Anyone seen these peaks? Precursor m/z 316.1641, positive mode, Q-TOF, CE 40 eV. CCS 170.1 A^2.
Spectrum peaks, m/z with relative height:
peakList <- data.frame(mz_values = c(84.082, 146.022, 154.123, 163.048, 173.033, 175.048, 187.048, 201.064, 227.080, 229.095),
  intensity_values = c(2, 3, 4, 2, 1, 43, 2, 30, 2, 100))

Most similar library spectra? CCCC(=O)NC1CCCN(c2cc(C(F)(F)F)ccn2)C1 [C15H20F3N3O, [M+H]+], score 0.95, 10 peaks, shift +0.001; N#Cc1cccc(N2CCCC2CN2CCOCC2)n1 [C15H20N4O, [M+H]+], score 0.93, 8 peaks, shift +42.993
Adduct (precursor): [M+H]+
Calculate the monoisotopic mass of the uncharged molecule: 315.1558
Formula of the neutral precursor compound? C15H20F3N3O
How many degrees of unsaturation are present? 6
Best-matching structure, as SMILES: CC(C)C(=O)NC1CCCN(c2cc(C(F)(F)F)ccn2)C1
